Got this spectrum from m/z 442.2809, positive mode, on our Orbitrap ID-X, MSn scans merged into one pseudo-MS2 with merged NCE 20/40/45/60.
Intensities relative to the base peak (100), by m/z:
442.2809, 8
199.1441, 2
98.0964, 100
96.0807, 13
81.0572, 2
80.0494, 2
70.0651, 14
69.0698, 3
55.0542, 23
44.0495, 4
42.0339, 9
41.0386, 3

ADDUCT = [M+H]+
FORMULA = C24H35N5O3
RDBE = 10
GROUPS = amide; tertiary amine; benzene ring; piperidine; morpholine; pyrimidine
SMILES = CC(C)CN(C(=O)C1CN(Cc2nc3ccccc3c(=O)[nH]2)CCO1)C1CCN(C)CC1
